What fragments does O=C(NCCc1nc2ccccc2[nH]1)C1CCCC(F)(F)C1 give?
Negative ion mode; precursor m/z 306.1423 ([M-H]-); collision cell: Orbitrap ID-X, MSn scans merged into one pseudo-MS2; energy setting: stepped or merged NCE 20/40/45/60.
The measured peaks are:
dominant	131.061 [C8H7N2-]
intermediate	130.054 [C8H6N2-] / 160.088 [C9H10N3-]
minor	306.142 [C16H18F2N3O-]
